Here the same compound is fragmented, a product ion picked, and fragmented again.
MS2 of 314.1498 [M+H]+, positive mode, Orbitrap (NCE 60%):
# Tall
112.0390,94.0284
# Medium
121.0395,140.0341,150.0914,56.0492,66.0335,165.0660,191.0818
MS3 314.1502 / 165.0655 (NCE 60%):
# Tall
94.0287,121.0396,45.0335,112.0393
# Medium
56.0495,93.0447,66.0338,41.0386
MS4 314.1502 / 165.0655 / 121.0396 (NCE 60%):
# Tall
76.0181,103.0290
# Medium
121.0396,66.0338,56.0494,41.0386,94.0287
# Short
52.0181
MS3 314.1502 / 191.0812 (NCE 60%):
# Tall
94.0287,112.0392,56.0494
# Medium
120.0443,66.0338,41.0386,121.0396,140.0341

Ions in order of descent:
C17H20N3O3+, minus C9H11NO gives C8H9N2O2+, minus C2H4O gives C6H5N2O+
C17H20N3O3+, minus C7H9NO gives C10H11N2O2+
Which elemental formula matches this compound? C17H19N3O3. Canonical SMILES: O(C)c1cccc(N2CCN(C(=O)c3cccc(=O)[nH]3)CC2)c1. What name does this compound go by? 6-[4-(3-methoxyphenyl)piperazine-1-carbonyl]-1,2-dihydropyridin-2-one.
